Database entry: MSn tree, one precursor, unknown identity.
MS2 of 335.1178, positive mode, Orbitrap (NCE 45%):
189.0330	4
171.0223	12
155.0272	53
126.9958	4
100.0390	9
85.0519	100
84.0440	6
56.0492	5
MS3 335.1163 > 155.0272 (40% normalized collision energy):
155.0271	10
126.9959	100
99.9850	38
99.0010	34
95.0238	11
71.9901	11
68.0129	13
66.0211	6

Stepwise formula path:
C18H17FN2NaO2+ -(C9H12N2O2)-> C9H5FNa+
- PRECURSOR_TYPE: [M+Na]+
- Suggest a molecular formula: C18H17FN2O2
- Proposed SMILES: CC(=O)Nc1cccc(NC(=O)C2(c3ccc(F)cc3)CC2)c1
